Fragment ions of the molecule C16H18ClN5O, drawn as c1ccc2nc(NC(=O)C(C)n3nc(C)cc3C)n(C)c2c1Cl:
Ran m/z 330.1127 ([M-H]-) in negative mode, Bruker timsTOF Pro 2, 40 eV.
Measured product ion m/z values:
95.061 9 C5H7N2-
165.010 36
180.033 100
191.998 2 C8H3ClN3O-
216.026 2
216.033 2
234.044 15
330.117 4 C16H17ClN5O-
CCS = 181.6
